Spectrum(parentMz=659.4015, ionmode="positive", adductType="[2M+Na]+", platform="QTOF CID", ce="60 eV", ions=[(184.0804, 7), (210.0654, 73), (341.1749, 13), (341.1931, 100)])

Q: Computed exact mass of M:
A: 318.2056
Q: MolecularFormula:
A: C17H26N4O2
Q: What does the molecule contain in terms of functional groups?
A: methoxy; urea; pyridine; imidazole
Q: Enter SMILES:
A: COC(CNC(=O)NCc1cn2c(C)cccc2n1)C(C)(C)C
